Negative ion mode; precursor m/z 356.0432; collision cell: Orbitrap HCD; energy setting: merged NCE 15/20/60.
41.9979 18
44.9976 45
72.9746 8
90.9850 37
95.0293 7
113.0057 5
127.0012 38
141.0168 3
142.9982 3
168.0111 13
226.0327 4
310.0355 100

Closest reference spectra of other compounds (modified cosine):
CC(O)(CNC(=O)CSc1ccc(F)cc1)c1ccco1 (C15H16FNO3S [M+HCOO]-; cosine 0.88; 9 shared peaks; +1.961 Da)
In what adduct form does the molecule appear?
[M+HCOO]-
Which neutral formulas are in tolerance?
C14H14FNO2S2 (0.0 ppm), C11H11Cl2N7 (-1.0 ppm), C13H10FNO7 (+2.8 ppm), C7H11F2N7OS2 (+5.0 ppm); 37 CHNOPSFCl formulas within 5 ppm
Identify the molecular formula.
C14H14FNO2S2
Top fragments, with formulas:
41.9979 CNO-
Identify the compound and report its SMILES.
O=C(CSc1ccc(F)cc1)NCC(O)c1ccsc1
